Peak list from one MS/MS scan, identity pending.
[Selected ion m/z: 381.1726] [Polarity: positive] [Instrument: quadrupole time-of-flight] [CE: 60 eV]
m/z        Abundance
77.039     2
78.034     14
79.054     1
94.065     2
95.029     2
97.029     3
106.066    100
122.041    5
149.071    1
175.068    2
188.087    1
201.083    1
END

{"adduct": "[M+H]+", "formula": "C21H21FN4O2", "smiles": "CC(NC(=O)C1CCOC1c1cnn(-c2ccccc2F)c1)c1ccccn1", "name": "(2S,3S)-2-[1-(2-fluorophenyl)-1H-pyrazol-4-yl]-N-[1-(pyridin-2-yl)ethyl]oxolane-3-carboxamide"}
